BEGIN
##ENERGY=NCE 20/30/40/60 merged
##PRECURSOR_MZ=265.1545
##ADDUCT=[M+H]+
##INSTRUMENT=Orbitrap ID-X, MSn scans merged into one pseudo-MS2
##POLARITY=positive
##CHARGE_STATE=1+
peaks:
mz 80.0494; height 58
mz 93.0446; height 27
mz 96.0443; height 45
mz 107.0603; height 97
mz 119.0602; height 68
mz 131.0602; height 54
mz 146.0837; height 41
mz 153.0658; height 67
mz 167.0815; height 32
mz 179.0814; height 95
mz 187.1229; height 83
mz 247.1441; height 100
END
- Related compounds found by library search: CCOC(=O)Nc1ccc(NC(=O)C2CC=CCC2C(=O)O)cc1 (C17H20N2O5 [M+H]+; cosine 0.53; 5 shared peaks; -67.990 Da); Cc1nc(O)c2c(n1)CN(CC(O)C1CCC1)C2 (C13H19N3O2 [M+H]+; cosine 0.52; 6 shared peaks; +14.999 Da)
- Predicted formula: C14H20N2O3
- Parent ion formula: C14H21N2O3+
- Which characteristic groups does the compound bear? ester, alcohol, methoxy, pyridine
- What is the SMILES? COC(=O)c1cccc(N(C)CC2CCCC2O)n1
